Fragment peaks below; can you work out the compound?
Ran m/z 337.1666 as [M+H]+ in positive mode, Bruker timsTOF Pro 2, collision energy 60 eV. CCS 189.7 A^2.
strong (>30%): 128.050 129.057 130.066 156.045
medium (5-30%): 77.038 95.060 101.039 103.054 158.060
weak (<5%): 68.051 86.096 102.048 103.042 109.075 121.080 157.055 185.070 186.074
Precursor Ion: C19H21N4O2+
Diagnostic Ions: 77.038 = phenyl
Formula: C19H20N4O2
Rdbe: 12
Groups: amide; alcohol; benzene ring; pyridine; pyrrolidine; pyrazole
Smiles: Cn1cc(C2CN(C(=O)c3ccc4ncccc4c3)CC2CO)cn1
Name: [(3S,4R)-4-(1-methyl-1H-pyrazol-4-yl)-1-(quinoline-6-carbonyl)pyrrolidin-3-yl]methanol
